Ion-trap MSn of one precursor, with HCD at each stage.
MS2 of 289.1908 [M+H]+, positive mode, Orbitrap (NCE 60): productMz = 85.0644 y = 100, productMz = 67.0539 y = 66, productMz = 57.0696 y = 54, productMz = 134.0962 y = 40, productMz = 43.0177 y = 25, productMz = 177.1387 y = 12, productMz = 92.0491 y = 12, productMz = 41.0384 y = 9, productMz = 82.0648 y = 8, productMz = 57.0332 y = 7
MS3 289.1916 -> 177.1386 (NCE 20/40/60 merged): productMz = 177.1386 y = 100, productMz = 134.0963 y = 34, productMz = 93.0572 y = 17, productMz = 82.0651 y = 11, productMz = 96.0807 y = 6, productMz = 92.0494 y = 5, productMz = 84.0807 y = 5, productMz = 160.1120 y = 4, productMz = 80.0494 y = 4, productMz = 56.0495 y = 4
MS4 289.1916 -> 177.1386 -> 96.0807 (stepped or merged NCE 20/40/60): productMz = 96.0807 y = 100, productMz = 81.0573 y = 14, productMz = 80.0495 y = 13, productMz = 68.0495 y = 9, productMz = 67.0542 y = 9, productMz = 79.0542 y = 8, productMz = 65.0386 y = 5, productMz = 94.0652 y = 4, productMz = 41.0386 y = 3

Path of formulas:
C17H25N2O2+ -(C6H8O2)-> C11H17N2+ -(C5H7N)-> C6H10N+
1. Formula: C17H24N2O2
2. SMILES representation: C1CCC(C(=O)N2CCC(Cc3cccnc3)CC2)OC1
